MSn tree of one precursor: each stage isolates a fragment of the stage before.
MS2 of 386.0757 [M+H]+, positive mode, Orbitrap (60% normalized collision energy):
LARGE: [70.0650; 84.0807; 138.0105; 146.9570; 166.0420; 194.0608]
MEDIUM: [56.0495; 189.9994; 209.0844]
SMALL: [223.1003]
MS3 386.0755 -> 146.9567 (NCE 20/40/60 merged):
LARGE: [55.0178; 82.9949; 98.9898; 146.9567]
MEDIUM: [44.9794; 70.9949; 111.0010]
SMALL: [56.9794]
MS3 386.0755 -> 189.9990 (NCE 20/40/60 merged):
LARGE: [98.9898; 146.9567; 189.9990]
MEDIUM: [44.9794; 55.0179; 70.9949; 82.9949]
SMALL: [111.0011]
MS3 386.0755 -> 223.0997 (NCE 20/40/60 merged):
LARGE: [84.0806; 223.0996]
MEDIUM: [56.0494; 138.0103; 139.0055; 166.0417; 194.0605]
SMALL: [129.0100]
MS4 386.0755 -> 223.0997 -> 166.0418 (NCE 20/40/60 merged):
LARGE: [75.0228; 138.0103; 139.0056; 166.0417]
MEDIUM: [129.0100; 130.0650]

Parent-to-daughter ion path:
C16H21ClN3O2S2+ -(C12H18ClN3)-> C4H3O2S2+
C16H21ClN3O2S2+ -(C10H13ClN2)-> C6H8NO2S2+
C16H21ClN3O2S2+ -(C4H5NO2S2)-> C12H16ClN2+ -(C3H7N)-> C9H9ClN+
FORMULA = C16H20ClN3O2S2
SMILES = O=S(=O)(NCCN1CCN(c2ccc(Cl)cc2)CC1)c1cccs1
